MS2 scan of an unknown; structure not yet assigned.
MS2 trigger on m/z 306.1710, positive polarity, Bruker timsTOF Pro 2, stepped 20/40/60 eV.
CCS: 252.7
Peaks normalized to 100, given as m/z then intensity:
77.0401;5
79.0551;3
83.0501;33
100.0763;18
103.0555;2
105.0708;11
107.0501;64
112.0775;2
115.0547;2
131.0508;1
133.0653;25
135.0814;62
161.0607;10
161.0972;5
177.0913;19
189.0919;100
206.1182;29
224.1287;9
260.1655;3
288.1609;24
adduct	[M+H]+
neutral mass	305.1627
precursor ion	C17H24NO4+
fragments	206.1182 C12H16NO2+, 189.0919 C12H13O2+, 135.0814 C9H11O+, 107.0501 C7H7O+, 83.0501 C5H7O+
diagnostic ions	107.0501 = hydroxybenzyl
formula	C17H23NO4
rdbe	7
groups	carboxylic acid, amide, benzene ring
smiles	CCOc1ccc(CC(CNC(=O)C2CC2C)C(=O)O)cc1
name	2-[(4-ethoxyphenyl)methyl]-3-[(2-methylcyclopropyl)formamido]propanoic acid
